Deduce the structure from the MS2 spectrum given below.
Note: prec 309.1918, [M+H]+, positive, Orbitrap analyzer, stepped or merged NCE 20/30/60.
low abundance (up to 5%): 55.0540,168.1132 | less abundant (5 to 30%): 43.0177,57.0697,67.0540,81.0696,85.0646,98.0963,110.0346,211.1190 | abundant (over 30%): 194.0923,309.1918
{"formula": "C15H24N4O3", "rdbe": "6", "smiles": "O=C(Nc1cnn(CC2CCCO2)c1)NC1CCC(O)CC1"}
